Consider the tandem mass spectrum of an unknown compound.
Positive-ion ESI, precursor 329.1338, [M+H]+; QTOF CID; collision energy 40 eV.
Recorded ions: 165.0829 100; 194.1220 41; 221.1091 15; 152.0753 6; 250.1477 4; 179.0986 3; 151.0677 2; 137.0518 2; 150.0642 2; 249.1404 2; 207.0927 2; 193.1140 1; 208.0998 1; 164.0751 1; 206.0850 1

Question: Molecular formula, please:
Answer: C15H21FN2O3S
Question: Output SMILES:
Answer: CCCN1CCN(C(=O)C(C)S(C)(=O)=O)c2cc(F)ccc21
